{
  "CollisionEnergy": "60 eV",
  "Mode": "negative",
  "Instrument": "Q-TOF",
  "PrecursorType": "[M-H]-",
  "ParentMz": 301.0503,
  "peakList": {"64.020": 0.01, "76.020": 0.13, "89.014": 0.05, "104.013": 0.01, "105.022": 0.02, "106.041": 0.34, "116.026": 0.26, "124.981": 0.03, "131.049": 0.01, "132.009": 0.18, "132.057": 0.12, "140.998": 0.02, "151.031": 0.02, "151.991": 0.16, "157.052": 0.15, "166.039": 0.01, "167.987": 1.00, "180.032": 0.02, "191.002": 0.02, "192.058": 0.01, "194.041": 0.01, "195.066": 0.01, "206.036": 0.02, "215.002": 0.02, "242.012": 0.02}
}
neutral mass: 302.0571
precursor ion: C14H10ClN4O2-
fragments: 167.987 C7H3ClNO2-, 157.052 C8H5N4-, 151.991 C7H3ClNO-, 132.057 C7H6N3-, 132.009 C7H2NO2-, 124.981 C6H2ClO-, 116.026 C6H2N3-, 76.020 C5H2N-
formula: C14H11ClN4O2
rdbe: 11
groups: amide; phenol; benzene ring; pyridine; pyrazole; aryl chloride
smiles: Cc1[nH]nc2ncc(C(=O)Nc3cccc(Cl)c3O)cc12
